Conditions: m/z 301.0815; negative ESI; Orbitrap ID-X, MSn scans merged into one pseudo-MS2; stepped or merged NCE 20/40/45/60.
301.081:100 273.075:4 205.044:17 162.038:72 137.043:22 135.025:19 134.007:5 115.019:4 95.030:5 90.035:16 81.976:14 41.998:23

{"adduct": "[M-H]-", "candidate_formulas": "C16H15FN2OS (-0.4 ppm), C15H17ClF2O2 (+0.9 ppm), C18H19ClS (-2.7 ppm); 25 CHNOPSFCl formulas within 5 ppm", "formula": "C16H15FN2OS", "smiles": "O=C(NN=Cc1cccc(F)c1)c1csc2c1CCCC2"}
